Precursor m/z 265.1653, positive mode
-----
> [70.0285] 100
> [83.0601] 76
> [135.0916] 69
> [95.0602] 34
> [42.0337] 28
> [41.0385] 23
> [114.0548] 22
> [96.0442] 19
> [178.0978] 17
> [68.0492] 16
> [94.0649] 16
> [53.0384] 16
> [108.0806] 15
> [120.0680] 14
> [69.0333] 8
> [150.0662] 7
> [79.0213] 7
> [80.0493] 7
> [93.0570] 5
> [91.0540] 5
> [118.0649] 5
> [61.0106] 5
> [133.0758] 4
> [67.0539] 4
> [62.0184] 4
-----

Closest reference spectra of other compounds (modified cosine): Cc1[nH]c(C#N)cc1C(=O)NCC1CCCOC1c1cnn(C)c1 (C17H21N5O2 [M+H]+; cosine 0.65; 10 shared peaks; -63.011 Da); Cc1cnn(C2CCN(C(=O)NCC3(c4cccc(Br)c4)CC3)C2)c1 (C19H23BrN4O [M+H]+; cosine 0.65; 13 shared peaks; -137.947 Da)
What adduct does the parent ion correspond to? [M+H]+
Give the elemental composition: C13H20N4O2
Major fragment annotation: 135.0916 C8H11N2+; 83.0601 C4H7N2+; 70.0285 C3H4NO+
What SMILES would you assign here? Cc1cnn(C2CCN(C(=O)N3CCOCC3)C2)c1
Instrument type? Orbitrap ID-X
CE: NCE 60%
